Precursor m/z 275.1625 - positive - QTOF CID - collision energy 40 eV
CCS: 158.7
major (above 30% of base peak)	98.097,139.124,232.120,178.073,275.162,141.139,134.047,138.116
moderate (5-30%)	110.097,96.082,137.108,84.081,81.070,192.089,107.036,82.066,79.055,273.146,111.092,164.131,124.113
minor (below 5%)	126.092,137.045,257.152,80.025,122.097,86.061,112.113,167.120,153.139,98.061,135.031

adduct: [M+H]+
neutral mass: 274.1542
precursor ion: C13H19N6O+
fragments: 232.120 C11H14N5O+; 139.124 C8H15N2+; 98.097 C6H12N+
diagnostic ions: 84.081 = tetrahydropyridinium (piperidine type)
formula: C13H18N6O
rdbe: 8
groups: amide; tertiary amine; nitrile; piperidine; piperazine
smiles: N#Cc1ncn(CC(=O)N2CCN3CCCCC3C2)n1
